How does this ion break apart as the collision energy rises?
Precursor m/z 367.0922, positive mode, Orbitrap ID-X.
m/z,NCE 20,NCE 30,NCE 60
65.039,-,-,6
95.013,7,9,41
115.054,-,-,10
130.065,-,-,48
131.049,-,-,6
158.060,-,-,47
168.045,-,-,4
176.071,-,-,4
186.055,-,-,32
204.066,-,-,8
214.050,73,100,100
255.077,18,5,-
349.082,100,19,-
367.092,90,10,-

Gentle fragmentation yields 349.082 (C19H13N2O5+) as the main ion, while stronger fragmentation makes 214.050 (C12H8NO3+) the main ion.
PRECURSOR_TYPE: [M+H]+. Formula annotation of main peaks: 349.082 C19H13N2O5+; 255.077 C14H11N2O3+; 214.050 C12H8NO3+; 186.055 C11H8NO2+; 158.060 C10H8NO+; 95.013 C5H3O2+. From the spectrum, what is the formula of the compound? C19H14N2O6. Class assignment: Benzenoids > Benzene and substituted derivatives > Anilides. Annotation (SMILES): O=C(Nc1ccc(O)c(C(=O)O)c1)c1cccc(NC(=O)c2ccco2)c1.
